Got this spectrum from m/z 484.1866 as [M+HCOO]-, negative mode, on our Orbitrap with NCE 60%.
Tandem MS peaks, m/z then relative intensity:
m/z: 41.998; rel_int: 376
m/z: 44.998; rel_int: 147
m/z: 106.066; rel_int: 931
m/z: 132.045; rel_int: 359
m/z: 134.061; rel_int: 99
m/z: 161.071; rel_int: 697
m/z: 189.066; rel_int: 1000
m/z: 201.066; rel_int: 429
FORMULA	C27H25N3O3
SMILES	c1(N2C(=O)NC(CCC(=O)N3Cc4ccccc4-c4ccccc4C3)C2=O)cccc(C)c1
